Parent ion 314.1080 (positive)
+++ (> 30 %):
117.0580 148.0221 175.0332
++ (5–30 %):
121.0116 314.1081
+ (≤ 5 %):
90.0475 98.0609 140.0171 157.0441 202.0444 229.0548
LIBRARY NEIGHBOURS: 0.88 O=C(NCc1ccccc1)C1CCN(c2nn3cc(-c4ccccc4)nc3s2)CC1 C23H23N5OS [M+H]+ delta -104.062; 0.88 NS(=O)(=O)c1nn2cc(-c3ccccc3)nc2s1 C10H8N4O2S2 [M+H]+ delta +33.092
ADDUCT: [M+H]+
FORMULA: C15H15N5OS
PRECURSOR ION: C15H16N5OS+
RDBE: 11
SMILES: NC(=O)C1CCN(c2nn3cc(-c4ccccc4)nc3s2)C1
INSTRUMENT: Bruker timsTOF Pro 2
COLLISION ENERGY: 40 eV
CCS: 175.1
